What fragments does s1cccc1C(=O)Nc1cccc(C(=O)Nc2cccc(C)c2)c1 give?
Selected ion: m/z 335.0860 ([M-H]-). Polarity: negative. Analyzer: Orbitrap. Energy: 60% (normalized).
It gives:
| m/z | rel. int. |
|---|---|
| 41.9980 | 33 |
| 56.9799 | 3 |
| 82.9955 | 100 |
| 92.0500 | 35 |
| 118.0294 | 10 |
| 132.0451 | 3 |
| 251.0825 | 12 |
